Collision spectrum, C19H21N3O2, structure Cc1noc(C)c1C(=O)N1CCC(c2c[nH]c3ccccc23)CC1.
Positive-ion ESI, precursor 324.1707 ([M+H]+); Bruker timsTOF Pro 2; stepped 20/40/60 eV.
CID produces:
strong (>30%): 82.029 [C4H4NO+] 124.040 [C6H6NO2+] 324.171 [C19H22N3O2+]
medium (5-30%): 201.139 [C13H17N2+] 207.113 [C11H15N2O2+]
weak (<5%): 84.080 [C5H10N+] 118.065 [C8H8N+] 130.066 [C9H8N+] 143.074 [C10H9N+]
